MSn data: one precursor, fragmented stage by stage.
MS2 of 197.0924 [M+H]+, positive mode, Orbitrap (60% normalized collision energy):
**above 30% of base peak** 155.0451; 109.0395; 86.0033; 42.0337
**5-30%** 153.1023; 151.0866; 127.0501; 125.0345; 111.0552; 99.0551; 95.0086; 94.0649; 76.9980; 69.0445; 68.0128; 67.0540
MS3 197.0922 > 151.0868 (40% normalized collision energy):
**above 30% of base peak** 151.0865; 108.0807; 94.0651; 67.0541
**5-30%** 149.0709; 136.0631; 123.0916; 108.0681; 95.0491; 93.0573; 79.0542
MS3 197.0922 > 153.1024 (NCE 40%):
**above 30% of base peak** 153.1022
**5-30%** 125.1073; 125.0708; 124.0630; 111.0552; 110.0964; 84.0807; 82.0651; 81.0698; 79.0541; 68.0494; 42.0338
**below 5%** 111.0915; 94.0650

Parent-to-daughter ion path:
C9H13N2O3+ -(CH2O2)-> C8H11N2O+
C9H13N2O3+ -(CO2)-> C8H13N2O+
{"formula": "C9H12N2O3", "smiles": "Cn1c(C(=O)O)c2n(c1=O)CCCC2", "name": "2-methyl-3-oxo-2H,3H,5H,6H,7H,8H-imidazo[1,5-a]pyridine-1-carboxylic acid"}
